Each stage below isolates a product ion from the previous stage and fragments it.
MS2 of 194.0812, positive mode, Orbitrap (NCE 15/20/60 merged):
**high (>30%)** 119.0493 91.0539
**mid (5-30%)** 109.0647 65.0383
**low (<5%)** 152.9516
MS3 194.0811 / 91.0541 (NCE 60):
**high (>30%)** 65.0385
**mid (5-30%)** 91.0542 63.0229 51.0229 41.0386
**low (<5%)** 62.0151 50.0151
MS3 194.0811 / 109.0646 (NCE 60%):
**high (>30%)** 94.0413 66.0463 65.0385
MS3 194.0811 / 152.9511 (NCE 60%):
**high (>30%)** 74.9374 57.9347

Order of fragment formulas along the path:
C10H12NO3+, minus C3H5NO3 gives C7H7+
- Which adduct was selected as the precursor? [M+H]+
- Predicted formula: C10H11NO3
- Compound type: Benzenoids > Benzene and substituted derivatives > Benzoic acids and derivatives
- Compound: 2-Methylhippuric acid
- Structure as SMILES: OC(=O)CNC(=O)c1ccccc1C
